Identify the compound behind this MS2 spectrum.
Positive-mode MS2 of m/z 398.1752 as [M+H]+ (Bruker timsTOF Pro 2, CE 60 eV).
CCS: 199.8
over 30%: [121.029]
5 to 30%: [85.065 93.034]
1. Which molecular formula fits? C18H27N3O5S
2. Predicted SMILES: CN(C)S(=O)(=O)N1CCN(C(=O)c2ccc(OCC3CCCO3)cc2)CC1
3. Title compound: N,N-dimethyl-4-{4-[(oxolan-2-yl)methoxy]benzoyl}piperazine-1-sulfonamide
